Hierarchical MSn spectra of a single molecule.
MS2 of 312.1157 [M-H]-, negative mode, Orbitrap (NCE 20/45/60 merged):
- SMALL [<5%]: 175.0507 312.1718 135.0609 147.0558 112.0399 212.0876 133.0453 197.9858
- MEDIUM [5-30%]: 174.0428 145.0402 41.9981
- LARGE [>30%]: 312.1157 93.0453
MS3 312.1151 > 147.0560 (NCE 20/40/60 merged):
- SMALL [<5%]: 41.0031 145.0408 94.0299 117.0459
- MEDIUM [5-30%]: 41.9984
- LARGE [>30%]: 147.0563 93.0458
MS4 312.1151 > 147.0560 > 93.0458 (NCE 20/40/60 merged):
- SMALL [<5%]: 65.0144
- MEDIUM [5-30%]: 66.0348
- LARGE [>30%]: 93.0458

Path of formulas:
C17H15FN3O2- -(C9H8FNO)-> C8H7N2O- -(C3H2O)-> C5H5N2-
formula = C17H16FN3O2
smiles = CN1C(=O)CC(C(=O)Nc2ccncc2)C1c1ccc(F)cc1
